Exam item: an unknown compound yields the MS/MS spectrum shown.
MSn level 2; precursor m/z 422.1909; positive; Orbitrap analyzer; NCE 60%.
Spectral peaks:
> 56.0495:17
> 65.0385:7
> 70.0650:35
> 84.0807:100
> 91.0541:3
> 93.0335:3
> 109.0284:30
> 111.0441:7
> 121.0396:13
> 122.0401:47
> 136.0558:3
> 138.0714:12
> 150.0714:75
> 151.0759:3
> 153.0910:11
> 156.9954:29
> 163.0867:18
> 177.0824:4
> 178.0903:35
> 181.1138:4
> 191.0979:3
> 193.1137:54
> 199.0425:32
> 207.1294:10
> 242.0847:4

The [M+H]+ assignment implies a neutral mass of 422.1909 - 1.0073 = 421.1836 Da.
5 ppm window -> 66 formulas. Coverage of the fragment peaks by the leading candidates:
C21H28FN3O3S +0.2 ppm, 100%
C13H24FN9O6 +0.6 ppm, 95%
C18H29F2N3O4S -2.5 ppm, 100%
C24H27N3O2S +2.9 ppm, 95%
Fragments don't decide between C21H28FN3O3S and C18H29F2N3O4S here. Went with C21H28FN3O3S (+0.2 ppm, RDBE 9).
Fragment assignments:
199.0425 C9H11O3S+, loss of C12H18FN3
193.1137 C11H14FN2+, loss of C10H15NO3S
156.9954 C6H5O3S+, loss of C15H24FN3
150.0714 C9H9FN+, loss of C12H20N2O3S
122.0401 C7H5FN+, loss of C14H24N2O3S
84.0807 C5H10N+, loss of C16H19FN2O3S
70.0650 C4H8N+, loss of C17H21FN2O3S
Proposed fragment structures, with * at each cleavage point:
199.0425 *S(=O)(=O)c1ccc(OCCC)cc1
193.1137 *CN1CCN(c2ccc(F)cc2)CC1
156.9954 *Oc1ccc(S(*)(=O)=O)cc1
Hence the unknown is CCCOc1ccc(S(=O)(=O)NCCN2CCN(c3ccc(F)cc3)CC2)cc1, corresponding to C21H28FN3O3S.
